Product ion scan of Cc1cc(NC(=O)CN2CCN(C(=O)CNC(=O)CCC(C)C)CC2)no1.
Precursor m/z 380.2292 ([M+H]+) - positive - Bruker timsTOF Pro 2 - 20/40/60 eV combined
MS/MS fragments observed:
over 30%: m/z 99.0923; 225.1356; 380.2298
5 to 30%: m/z 282.1560
up to 5%: m/z 81.0703; 156.1024; 156.1140; 254.1868
